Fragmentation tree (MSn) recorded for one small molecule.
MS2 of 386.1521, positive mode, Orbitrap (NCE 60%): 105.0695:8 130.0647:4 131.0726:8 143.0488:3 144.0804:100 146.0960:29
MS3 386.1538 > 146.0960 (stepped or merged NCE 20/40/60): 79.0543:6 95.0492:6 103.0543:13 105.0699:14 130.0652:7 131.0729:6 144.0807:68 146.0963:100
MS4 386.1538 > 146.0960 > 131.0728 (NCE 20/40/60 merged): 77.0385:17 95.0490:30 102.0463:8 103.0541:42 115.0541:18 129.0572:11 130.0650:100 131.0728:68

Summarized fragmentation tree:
C20H24N3O3S+ -(C10H12N2O3S)-> C10H12N+ -(CH3)-> C9H9N+
- Adduct: [M+H]+
- Formula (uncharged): C20H23N3O3S
- Output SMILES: CN1Cc2ccccc2C(NC(=O)c2cc3c(c(S(N)(=O)=O)c2)CCC3)C1
